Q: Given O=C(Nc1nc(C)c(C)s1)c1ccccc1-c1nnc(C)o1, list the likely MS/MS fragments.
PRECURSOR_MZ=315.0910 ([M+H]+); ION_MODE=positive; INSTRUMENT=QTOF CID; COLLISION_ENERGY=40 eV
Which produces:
m/z (Th)	Relative	Ion
90.034	0.18	C6H4N+
102.036	0.03
105.034	0.26	C7H5O+
130.030	0.43	C8H4NO+
144.045	0.03	C9H6NO+
146.025	0.19
160.040	0.14
187.051	1.00	C10H7N2O2+
